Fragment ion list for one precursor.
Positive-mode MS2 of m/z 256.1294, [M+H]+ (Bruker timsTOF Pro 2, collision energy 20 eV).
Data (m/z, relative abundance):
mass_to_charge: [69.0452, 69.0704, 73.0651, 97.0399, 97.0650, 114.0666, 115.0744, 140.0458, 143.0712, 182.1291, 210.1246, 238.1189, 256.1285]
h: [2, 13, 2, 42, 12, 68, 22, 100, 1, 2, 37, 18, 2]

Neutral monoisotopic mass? 255.1219
Which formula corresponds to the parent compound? C11H17N3O4
Which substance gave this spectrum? 2-ethyl-2-{[1-(1,2,4-oxadiazol-3-yl)ethyl]carbamoyl}butanoic acid
Give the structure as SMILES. CCC(CC)(C(=O)O)C(=O)NC(C)c1ncon1
